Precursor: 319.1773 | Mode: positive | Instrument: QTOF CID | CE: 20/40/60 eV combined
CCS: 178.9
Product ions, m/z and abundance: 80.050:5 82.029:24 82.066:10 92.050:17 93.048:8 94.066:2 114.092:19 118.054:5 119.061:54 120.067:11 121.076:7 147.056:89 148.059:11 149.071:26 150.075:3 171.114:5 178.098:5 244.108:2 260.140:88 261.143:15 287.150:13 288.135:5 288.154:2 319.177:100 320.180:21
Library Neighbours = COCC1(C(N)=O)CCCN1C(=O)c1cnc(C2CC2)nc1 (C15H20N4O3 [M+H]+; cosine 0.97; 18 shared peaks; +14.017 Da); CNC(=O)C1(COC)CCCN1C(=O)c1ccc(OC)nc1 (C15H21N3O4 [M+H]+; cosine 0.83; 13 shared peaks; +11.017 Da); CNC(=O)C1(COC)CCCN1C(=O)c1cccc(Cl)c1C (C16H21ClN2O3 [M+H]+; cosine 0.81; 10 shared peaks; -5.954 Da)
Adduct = [M+H]+
Neutral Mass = 318.1692
Formula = C16H22N4O3
Fragments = 260.140 C14H18N3O2+; 149.071 C8H9N2O+; 147.056 C8H7N2O+; 119.061 C7H7N2+; 82.029 C4H4NO+
Smiles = CNC(=O)C1(COC)CCCN1C(=O)c1cnc(C2CC2)nc1
